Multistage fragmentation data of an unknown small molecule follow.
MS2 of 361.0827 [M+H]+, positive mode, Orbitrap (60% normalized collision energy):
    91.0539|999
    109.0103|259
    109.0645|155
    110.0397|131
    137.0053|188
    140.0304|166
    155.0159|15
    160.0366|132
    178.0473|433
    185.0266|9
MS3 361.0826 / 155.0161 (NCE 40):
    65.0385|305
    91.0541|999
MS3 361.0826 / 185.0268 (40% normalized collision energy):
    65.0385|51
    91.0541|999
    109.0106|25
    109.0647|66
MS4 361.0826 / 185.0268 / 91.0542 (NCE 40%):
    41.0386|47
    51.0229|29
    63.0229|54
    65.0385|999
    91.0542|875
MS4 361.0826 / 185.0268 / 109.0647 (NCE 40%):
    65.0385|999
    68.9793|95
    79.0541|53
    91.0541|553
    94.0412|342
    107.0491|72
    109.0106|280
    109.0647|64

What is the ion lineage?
C15H16F3N2O3S+, minus C8H9F3N2O gives C7H7O2S+
C15H16F3N2O3S+, minus C7H7F3N2 gives C8H9O3S+, minus CH2O3S gives C7H7+
C15H16F3N2O3S+, minus C7H7F3N2 gives C8H9O3S+, minus CO2S gives C7H9O+
1. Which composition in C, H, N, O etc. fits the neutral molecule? C15H15F3N2O3S
2. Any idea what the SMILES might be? COCc1ccccc1S(=O)(=O)NCc1cccc(C(F)(F)F)n1
